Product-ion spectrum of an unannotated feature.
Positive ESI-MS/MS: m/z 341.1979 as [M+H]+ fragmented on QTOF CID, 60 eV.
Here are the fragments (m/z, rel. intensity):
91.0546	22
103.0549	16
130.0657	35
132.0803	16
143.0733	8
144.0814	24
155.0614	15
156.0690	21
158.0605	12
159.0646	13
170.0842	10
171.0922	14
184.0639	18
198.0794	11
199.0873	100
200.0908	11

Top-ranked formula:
C19H24N4O2
What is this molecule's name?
4-[(4aS,7aR)-4-methyl-octahydropyrrolo[3,4-b][1,4]oxazine-6-carbonyl]-5-methyl-1-(2-methylphenyl)-1H-pyrazole
Structural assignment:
Cc1ccccc1-n1ncc(C(=O)N2CC3OCCN(C)C3C2)c1C
